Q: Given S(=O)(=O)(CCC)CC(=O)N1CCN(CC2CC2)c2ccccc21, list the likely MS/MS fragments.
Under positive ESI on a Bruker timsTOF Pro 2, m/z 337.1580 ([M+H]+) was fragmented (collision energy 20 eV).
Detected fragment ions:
m/z INTENSITY
134.0842 8
135.0919 19
147.0919 7
176.0947 34
187.1236 2
188.0947 3
188.1311 42
189.1023 4
189.1385 27
201.1387 2
230.1417 65
282.1038 5
283.1114 100
295.1113 44
337.1584 69
Collision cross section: 174.7
